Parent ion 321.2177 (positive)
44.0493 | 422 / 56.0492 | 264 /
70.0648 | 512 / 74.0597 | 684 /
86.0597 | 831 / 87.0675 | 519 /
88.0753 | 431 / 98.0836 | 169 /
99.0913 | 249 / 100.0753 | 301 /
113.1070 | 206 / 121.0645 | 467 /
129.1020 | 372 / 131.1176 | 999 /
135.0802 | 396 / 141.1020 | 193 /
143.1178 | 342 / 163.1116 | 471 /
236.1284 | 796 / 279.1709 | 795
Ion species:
[M+H]+
Formula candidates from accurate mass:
C18H28N2O3 (+1.3 ppm), C16H30F2N2S (+2.0 ppm), C13H29ClN6O (+4.0 ppm), C12H29N6O2P (+4.6 ppm); 8 CHNOPSFCl formulas within 5 ppm
Which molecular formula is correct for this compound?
C18H28N2O3
Determine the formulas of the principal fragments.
279.1709 C15H23N2O3+; 131.1176 C6H15N2O+; 86.0597 C4H8NO+
SMILES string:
Cc1ccc(C(C)C)c(OCC(=O)N2CCN(CCO)CC2)c1
Instrument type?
Orbitrap ID-X
CE:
NCE 45%
